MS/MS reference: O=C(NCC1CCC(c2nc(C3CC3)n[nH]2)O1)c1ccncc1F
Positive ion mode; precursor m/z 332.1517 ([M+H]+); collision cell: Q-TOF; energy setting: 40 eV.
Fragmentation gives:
92.051, 5
96.026, 5
107.061, 4
124.020, 52
136.088, 5
146.073, 5
148.088, 20
150.103, 6
162.104, 12
174.104, 100
192.114, 8
314.142, 4
